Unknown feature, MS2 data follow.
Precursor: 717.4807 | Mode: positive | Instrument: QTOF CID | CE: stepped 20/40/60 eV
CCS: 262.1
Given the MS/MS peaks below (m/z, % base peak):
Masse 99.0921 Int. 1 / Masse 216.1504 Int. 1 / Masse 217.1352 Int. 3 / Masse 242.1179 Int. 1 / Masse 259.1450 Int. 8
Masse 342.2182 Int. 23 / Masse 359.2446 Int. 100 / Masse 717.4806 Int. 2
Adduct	[2M+H]+
Precursor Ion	C40H61N8O4+
Formula	C20H30N4O2
Rdbe	8
Groups	amide; tertiary amine; benzene ring; piperazine
Smiles	CN1CCN(Cc2ccc(C(=O)NC3CCCCC3C(N)=O)cc2)CC1
Name	N-(2-carbamoylcyclohexyl)-4-[(4-methylpiperazin-1-yl)methyl]benzamide
